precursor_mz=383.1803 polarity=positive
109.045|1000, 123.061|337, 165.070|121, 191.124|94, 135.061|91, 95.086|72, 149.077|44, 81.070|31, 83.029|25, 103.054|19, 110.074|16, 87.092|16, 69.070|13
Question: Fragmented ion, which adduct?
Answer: [M+H]+
Question: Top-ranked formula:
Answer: C19H27FN2O3S
Question: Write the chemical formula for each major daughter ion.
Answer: 191.124 C13H16F+; 135.061 C9H8F+; 123.061 C8H8F+; 109.045 C7H6F+; 95.086 C7H11+
Question: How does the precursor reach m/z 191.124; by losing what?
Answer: C6H12N2O3S
Question: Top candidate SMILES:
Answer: CS(=O)(=O)NC1CCN(C(=O)C2(Cc3cccc(F)c3)CCCCC2)C1
Question: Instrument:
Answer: Bruker timsTOF Pro 2
Question: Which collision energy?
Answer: 40 eV
Question: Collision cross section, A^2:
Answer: 181.9
